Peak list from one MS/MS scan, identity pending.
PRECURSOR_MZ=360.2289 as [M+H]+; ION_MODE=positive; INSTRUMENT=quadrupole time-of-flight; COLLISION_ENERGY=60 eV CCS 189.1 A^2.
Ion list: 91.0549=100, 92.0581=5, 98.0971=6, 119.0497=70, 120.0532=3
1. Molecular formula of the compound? C20H29N3O3
2. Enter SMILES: Cc1ccccc1C(=O)NCC(=O)NC1CCN(CC2CCOC2)CC1
